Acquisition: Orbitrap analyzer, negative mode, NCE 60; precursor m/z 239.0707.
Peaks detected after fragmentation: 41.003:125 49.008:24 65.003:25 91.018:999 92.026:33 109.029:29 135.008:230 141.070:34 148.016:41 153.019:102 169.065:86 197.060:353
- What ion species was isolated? [M-H]-
- Molecular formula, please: C15H12O3
- Structure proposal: O=C1CC(c2ccccc2)Oc2cc(O)ccc21
- Best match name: 7-hydroxyflavanone
